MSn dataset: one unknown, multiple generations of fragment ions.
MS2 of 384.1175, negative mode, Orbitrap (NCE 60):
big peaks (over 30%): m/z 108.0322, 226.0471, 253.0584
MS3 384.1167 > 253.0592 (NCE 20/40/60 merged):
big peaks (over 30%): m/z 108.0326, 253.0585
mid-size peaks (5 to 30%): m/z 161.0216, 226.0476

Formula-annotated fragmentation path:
C17H17F3N3O4- -(C5H9NO3)-> C12H8F3N2O-
Q: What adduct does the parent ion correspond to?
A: [M+HCOO]-
Q: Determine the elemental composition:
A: C16H16F3N3O2
Q: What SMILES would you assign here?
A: CC(N)CC(=O)Nc1ccc(Oc2ccc(C(F)(F)F)cc2)nc1
